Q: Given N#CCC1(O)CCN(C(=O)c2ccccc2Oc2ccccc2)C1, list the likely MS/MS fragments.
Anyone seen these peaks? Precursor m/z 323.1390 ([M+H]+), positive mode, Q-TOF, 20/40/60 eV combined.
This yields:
mass,Height [%],Annotation
323.1398,20,C19H19N2O3+
197.0605,100,C13H9O2+
168.0579,3,C12H8O+
141.0705,10,C11H9+
115.0550,8,
